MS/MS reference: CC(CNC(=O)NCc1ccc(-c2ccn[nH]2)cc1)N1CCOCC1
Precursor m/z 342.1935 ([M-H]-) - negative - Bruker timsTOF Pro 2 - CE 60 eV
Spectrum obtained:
-----
143.062 | 24.8 [C9H7N2-]
155.061 | 6.4 [C10H7N2-]
156.069 | 100.0 [C10H8N2-]
170.072 | 3.2 [C10H8N3-]
172.084 | 10.4
172.087 | 8.4 [C10H10N3-]
-----
Ion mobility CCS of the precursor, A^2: 182.7
